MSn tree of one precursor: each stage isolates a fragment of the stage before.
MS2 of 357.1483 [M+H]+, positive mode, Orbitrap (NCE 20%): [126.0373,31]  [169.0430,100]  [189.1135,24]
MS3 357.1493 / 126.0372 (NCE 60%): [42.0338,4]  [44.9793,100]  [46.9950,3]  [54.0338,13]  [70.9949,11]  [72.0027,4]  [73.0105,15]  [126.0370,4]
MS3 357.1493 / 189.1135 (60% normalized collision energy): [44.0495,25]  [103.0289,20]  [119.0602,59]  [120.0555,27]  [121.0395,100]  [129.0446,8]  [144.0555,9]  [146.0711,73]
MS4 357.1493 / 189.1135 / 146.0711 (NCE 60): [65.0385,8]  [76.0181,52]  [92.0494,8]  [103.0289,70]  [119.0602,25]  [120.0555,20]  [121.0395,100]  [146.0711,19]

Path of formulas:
C17H21N6OS+, minus C11H13N5O gives C6H8NS+
C17H21N6OS+, minus C7H8N2OS gives C10H13N4+, minus C2H5N gives C8H8N3+
formula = C17H20N6OS
smiles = C1CN(C(=O)NC(C)c2nc(C)cs2)CCN1c1ccc(C#N)cn1
